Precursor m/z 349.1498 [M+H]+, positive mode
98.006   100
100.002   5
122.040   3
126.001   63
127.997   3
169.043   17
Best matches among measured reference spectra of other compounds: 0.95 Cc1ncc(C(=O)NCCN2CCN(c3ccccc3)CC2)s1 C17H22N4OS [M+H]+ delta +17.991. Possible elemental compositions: C17H21FN4OS (+1.5 ppm), C16H25FO5S (+5.3 ppm), C17H26F2OS2 (+9.2 ppm); 68 CHNOPSFCl formulas within 10 ppm. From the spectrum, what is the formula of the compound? C17H21FN4OS. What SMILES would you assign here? Cc1ncc(C(=O)NCCN2CCN(c3ccc(F)cc3)CC2)s1. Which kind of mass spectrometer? Bruker timsTOF Pro 2. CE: 60 eV. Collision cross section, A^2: 187.7.
